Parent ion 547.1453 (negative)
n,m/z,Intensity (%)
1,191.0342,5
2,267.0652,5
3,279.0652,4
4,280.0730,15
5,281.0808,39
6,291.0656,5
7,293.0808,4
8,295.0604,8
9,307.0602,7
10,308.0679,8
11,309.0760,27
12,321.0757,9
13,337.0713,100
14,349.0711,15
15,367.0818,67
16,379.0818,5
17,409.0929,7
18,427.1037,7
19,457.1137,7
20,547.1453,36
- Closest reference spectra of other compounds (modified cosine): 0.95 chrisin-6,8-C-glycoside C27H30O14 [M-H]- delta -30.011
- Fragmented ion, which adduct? [M-H]-
- Possible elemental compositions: C26H28O13 (-0.8 ppm), C19H31ClF2N4O8S (+1.2 ppm), C28H23ClF2N6O2 (-2.4 ppm); 339 CHNOPSFCl formulas within 5 ppm
- What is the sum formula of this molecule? C26H28O13
- Double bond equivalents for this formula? 13
- What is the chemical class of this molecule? Flavonoids
- Biosynthetic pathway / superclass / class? Shikimates and Phenylpropanoids > Flavonoids > Flavones
- What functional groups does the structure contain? phenol, alcohol, benzene ring
- What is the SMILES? OC1C(CO)OC(c2c(O)c(C3OCC(O)C(O)C3O)c(O)c3c(=O)cc(-c4ccccc4)oc23)C(O)C1O
- Identify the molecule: Chrysin 6-C-arabinoside 8-C-glucoside
- The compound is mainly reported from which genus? Scutellaria
- Instrument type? Orbitrap ID-X
- Which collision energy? merged NCE 20/45/60
